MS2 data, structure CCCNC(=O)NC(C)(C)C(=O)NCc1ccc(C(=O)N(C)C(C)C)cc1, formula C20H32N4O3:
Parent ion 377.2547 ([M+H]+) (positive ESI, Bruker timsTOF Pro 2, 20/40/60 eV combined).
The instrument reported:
Large (> 30 %) | 207.1496 [C12H19N2O+]; 292.2026 [C16H26N3O2+]
Medium (5–30 %) | 91.0545 [C7H7+]; 120.0811 [C8H10N+]; 134.0604 [C8H8NO+]; 143.1180 [C7H15N2O+]; 148.0759 [C9H10NO+]; 165.1023 [C9H13N2O+]; 171.1132 [C8H15N2O2+]; 190.1231 [C12H16NO+]
Small (≤ 5 %) | 72.0809 [C4H10N+]; 118.0417; 162.1280 [C11H16N+]; 247.1802 [C15H23N2O+]; 275.1757 [C16H23N2O2+]; 318.1811 [C17H24N3O3+]
Collision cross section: 188.6
